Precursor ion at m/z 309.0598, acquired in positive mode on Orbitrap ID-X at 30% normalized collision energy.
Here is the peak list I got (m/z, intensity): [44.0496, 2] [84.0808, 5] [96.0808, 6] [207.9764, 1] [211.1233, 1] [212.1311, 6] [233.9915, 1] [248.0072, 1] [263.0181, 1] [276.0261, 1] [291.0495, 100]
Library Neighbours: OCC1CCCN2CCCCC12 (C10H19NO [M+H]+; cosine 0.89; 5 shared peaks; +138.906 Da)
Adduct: [M+H]+
Formula: C14H17BrN2O
Fragments: 291.0495 C14H16BrN2+, 212.1311 C14H16N2+, 96.0808 C6H10N+
Smiles: CN1CCCC1C(O)c1c[nH]c2ccc(Br)cc12
